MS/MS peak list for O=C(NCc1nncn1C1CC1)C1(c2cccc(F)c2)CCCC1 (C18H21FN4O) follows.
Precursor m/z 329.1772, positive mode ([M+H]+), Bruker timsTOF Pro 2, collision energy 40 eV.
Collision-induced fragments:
      Mass      int %        ion
================================
    67.055          4      C5H7+
   109.045        100     C7H6F+
   110.072         26    C5H8N3+
   122.072         16
   139.098         34   C6H11N4+
   163.092         43   C11H12F+
Ion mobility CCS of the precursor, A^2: 178.1
